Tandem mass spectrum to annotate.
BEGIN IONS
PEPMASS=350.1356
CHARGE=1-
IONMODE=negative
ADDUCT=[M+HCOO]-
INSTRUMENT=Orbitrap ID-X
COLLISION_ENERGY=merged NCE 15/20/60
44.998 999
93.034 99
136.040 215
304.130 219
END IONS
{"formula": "C15H19N3O4", "groups": "amide; lactam; benzene ring", "smiles": "CC1CCNC(=O)C1NC(=O)COc1ccc(C(N)=O)cc1"}
